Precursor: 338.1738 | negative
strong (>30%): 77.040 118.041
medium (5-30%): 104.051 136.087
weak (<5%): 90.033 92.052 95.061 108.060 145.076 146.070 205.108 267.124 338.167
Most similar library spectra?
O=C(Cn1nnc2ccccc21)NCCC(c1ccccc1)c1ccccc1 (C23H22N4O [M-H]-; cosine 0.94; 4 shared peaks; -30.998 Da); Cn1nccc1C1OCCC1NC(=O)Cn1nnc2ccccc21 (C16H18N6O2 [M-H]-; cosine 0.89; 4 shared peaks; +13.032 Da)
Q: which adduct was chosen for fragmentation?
[M-H]-
Formula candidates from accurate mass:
C19H24F3NO (+0.2 ppm), C17H21N7O (+0.9 ppm), C15H26N5O2P (-3.9 ppm); 33 CHNOPSFCl formulas within 10 ppm
Neutral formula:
C17H21N7O
Detected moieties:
amide; benzene ring
Q: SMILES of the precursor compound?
CC(NC(=O)Cn1nnc2ccccc21)c1nnc2n1CCCCC2
State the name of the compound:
2-(1H-1,2,3-benzotriazol-1-yl)-N-(1-{5H,6H,7H,8H,9H-[1,2,4]triazolo[4,3-a]azepin-3-yl}ethyl)acetamide
Instrument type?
Bruker timsTOF Pro 2
Which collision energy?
40 eV
CCS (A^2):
178.5
